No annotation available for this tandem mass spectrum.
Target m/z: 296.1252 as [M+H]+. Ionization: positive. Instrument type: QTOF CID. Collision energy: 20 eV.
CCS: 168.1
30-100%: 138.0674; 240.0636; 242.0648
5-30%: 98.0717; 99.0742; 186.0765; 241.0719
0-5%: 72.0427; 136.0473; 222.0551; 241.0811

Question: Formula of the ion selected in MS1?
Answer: C13H19ClN5O+
Question: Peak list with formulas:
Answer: 240.0636 C9H11ClN5O+, 222.0551 C9H9ClN5+, 186.0765 C9H8N5+, 98.0717 C4H8N3+
Question: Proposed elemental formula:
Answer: C13H18ClN5O
Question: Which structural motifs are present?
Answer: amide, pyrazole, aryl chloride
Question: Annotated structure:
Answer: Cc1cc(NC(=O)Cn2cc(Cl)cn2)n(C(C)(C)C)n1
